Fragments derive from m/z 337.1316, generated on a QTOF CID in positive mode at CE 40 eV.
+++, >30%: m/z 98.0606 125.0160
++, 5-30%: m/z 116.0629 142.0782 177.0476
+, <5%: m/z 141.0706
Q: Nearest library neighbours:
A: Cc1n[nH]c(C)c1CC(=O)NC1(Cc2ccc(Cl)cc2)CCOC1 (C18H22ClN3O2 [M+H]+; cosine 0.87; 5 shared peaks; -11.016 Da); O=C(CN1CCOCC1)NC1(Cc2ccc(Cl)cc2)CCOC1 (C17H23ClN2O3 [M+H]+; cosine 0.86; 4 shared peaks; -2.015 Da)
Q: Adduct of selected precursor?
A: [M+H]+
Q: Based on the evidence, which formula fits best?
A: C17H21ClN2O3
Q: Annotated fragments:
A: 125.0160 C7H6Cl+, 116.0629 C9H8+, 98.0606 C5H8NO+
Q: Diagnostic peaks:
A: 125.0160 = chlorobenzyl
Q: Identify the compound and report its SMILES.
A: C1(C(=O)NC2(Cc3ccc(Cl)cc3)CCOC2)CCC(=O)N1C
